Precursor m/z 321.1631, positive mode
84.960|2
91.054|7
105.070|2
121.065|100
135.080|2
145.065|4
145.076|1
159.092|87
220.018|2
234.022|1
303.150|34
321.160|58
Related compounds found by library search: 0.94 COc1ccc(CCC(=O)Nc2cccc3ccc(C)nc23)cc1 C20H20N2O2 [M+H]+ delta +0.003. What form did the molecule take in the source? [M+H]+. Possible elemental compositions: C17H24N2O2S (-0.1 ppm), C17H21F5 (-1.6 ppm), C15H26FO4P (+1.7 ppm), C14H22F2N2O4 (+3.3 ppm); 15 CHNOPSFCl formulas within 5 ppm. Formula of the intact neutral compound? C17H24N2O2S. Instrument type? Orbitrap ID-X. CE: stepped or merged NCE 20/30/60.
